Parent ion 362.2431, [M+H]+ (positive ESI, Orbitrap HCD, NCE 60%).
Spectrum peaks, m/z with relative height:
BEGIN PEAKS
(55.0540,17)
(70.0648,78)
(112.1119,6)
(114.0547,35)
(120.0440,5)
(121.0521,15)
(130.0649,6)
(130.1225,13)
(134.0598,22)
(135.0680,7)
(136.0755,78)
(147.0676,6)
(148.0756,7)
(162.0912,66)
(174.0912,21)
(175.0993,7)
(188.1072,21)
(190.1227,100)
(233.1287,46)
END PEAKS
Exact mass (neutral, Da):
361.2365
Deduce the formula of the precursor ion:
C20H32N3O3+
For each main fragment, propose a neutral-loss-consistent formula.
233.1287 C13H17N2O2+, 190.1227 C12H16NO+, 162.0912 C10H12NO+, 136.0755 C8H10NO+, 70.0648 C4H8N+
Looking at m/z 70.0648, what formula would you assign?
C4H8N+
Lost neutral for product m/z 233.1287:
C7H15NO
Which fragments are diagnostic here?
70.0648 = pyrrolinium (proline/pyrrolidine immonium)
So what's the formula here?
C20H31N3O3
Rings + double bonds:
7
Functional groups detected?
alcohol, methoxy, aniline nitrogen, urea, benzene ring, piperidine, pyrrolidine
Write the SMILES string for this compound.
COc1ccccc1N1CCC(NC(=O)N2CCCC2CC(C)O)CC1
